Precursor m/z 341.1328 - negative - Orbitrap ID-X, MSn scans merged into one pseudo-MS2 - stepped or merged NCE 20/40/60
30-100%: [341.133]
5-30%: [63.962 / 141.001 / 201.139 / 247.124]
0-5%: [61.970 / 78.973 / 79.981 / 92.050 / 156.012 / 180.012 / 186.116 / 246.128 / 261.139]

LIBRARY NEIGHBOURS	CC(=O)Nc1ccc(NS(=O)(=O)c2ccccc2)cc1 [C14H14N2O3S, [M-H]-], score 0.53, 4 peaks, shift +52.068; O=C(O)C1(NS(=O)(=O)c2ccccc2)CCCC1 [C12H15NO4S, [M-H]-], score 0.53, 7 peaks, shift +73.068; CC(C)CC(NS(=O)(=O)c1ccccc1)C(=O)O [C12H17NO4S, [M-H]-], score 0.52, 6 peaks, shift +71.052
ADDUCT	[M-H]-
FORMULA	C19H22N2O2S
SMILES	CC(C)c1cccc(C(C)C)c1NC1=NS(=O)(=O)c2ccccc21
